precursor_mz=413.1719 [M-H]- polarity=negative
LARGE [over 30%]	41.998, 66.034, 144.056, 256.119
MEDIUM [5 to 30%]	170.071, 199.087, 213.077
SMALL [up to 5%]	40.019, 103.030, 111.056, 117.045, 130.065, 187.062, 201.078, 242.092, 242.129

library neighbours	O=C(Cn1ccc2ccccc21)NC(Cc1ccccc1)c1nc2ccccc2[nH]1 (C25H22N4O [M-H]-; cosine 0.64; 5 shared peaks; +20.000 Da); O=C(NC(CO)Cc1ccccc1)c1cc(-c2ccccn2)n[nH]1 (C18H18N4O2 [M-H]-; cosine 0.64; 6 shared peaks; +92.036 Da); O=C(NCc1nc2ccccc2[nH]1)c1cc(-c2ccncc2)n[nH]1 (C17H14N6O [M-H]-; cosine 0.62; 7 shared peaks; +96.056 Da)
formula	C23H22N6O2
fragments	256.119 C13H14N5O-, 199.087 C12H11N2O-, 144.056 C8H6N3-, 66.034 C4H4N-, 41.998 CNO-
diagnostic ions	41.998 = cyanate
groups	amide, benzene ring, pyridine, indole, piperazine, pyrazole
smiles	O=C(Cc1c[nH]c2ccccc12)N1CCN(C(=O)c2cc(-c3ccncc3)n[nH]2)CC1
name	2-(1H-INDOL-3-YL)-1-{4-[5-(PYRIDIN-4-YL)-1H-PYRAZOLE-3-CARBONYL]PIPERAZIN-1-YL}ETHAN-1-ONE
instrument	Orbitrap ID-X
collision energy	60% (normalized)
